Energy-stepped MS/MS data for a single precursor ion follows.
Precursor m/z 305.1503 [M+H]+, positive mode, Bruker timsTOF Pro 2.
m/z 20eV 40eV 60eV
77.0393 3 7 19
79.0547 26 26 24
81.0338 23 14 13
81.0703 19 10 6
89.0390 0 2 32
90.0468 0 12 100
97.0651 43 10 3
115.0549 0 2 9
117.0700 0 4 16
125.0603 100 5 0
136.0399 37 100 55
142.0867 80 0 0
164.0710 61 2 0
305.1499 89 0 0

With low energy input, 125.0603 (C7H9O2+) is the prominent product ion; with high energy input, 90.0468 (C7H6+) is.
fragments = 164.0710 C9H10NO2+, 142.0867 C7H12NO2+, 136.0399 C7H6NO2+, 125.0603 C7H9O2+, 117.0700 C9H9+, 97.0651 C6H9O+, 90.0468 C7H6+, 89.0390 C7H5+
formula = C16H20N2O4
smiles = C(=O)(NC(CC)c1cccc([N+](=O)[O-])c1)C1CC2CCC1O2
